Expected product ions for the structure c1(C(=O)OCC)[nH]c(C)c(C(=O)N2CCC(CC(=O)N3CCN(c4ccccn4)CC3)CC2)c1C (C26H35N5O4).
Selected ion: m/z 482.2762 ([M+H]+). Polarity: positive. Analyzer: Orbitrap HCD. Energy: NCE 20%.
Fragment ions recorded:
164.1180(4%)
194.0808(72%)
271.1920(3%)
289.2023(100%)
289.2404(2%)
315.1816(6%)
482.2761(14%)
